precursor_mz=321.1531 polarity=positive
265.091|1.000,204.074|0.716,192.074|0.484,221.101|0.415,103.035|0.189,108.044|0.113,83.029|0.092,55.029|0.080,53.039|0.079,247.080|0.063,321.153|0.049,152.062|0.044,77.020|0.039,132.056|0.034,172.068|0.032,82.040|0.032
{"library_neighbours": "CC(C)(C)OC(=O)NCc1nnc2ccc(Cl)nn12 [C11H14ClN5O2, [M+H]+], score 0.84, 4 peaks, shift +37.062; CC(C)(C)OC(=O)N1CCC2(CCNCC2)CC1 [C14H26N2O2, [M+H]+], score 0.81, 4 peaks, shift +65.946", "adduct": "[M+H]+", "formula": "C13H19F3N4O2", "precursor_ion": "C13H20F3N4O2+", "fragments": "265.091 C9H12F3N4O2+, 204.074 C8H9F3N3+, 192.074 C7H9F3N3+", "neutral_losses": "C4H8 (butene) to 265.091", "smiles": "CC(C)(C)OC(=O)NCc1nnc2n1CC(C(F)(F)F)CC2", "instrument": "Orbitrap ID-X, MSn scans merged into one pseudo-MS2", "collision_energy": "stepped or merged NCE 20/30/40/60"}
